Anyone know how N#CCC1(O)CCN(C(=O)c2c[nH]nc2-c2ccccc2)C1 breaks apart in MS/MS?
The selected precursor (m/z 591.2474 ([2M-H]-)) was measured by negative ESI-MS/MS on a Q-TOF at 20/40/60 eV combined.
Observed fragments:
143.0615=3;254.0934=26;277.1077=3;295.1199=100
